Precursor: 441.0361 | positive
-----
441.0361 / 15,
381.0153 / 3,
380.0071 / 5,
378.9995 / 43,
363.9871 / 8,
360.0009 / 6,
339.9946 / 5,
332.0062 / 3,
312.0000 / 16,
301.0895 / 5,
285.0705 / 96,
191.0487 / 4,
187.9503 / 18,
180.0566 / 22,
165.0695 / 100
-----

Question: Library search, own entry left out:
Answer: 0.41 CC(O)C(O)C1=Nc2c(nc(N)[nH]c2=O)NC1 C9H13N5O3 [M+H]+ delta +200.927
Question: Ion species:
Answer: [M+H]+
Question: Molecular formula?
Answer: C17H15BrF2N4O3
Question: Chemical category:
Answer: Benzenoids > Benzene and substituted derivatives > Benzoic acids and derivatives
Question: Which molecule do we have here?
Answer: Binimetinib
Question: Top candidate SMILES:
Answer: Cn1cnc2c(F)c(Nc3ccc(Br)cc3F)c(C(=O)NOCCO)cc21
Question: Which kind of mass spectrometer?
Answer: Orbitrap ID-X
Question: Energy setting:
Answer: NCE 30%
